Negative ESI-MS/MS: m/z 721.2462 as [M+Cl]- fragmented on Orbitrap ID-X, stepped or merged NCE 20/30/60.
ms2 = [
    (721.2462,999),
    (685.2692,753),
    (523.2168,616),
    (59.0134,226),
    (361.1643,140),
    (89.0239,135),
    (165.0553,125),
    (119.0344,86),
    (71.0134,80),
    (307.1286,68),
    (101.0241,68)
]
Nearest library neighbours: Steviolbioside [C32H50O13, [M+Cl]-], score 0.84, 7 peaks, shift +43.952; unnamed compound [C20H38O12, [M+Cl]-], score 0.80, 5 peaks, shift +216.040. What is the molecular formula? C32H46O16. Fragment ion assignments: 685.2692 C32H45O16-, 119.0344 C4H7O4-, 89.0239 C3H5O3-, 71.0134 C3H3O2-, 59.0134 C2H3O2-. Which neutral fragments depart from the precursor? ClH (hydrogen chloride) to 685.2692. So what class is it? Lignans, neolignans and related compounds > Lignan glycosides. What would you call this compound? Secoisolariciresinol diglucoside. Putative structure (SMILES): COc1cc(CC(COC2OC(CO)C(O)C(O)C2O)C(COC2OC(CO)C(O)C(O)C2O)Cc2ccc(O)c(OC)c2)ccc1O. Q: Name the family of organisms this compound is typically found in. Linaceae.
